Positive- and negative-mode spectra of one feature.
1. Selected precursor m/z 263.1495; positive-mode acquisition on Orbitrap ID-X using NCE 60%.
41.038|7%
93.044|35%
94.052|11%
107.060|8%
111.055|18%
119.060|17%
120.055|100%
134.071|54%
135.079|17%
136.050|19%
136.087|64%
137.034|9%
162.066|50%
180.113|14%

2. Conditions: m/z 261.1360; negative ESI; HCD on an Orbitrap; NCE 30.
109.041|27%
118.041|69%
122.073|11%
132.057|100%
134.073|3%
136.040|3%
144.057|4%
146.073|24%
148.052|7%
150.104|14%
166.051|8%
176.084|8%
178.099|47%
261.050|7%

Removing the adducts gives 262.1422 from 263.1495 as [M+H]+, 262.1433 from 261.1360 as [M-H]-.
Q: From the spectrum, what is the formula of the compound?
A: C13H18N4O2
Q: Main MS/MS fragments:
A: from the [M-H]- precursor, 178.099 C9H12N3O-; 150.104 C8H12N3-; 146.073 C8H8N3-; 132.057 C7H6N3-; 118.041 C6H4N3-
Q: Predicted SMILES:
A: N(C(=O)NC1CC1)c1cccnc1N1CCOCC1
